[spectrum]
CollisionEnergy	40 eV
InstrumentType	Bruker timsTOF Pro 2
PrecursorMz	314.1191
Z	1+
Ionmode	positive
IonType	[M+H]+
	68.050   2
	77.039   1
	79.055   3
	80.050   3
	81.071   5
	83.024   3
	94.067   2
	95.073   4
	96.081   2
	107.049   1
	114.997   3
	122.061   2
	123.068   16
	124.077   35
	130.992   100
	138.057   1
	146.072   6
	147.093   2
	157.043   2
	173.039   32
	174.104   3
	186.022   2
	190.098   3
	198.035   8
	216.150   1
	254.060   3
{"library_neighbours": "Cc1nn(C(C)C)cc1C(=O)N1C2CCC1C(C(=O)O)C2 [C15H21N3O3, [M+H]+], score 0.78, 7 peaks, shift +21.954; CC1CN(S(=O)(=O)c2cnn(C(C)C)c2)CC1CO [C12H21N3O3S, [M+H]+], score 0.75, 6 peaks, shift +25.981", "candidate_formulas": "C18H16FNO3 (+1.3 ppm), C15H17F2NO4 (-2.4 ppm), C13H20ClN5S (-3.1 ppm), C13H19N3O4S (+7.0 ppm); 44 CHNOPSFCl formulas within 10 ppm", "formula": "C13H19N3O4S", "smiles": "CC(C)n1cc(S(=O)(=O)N2C3CCC2C(C(=O)O)C3)cn1"}
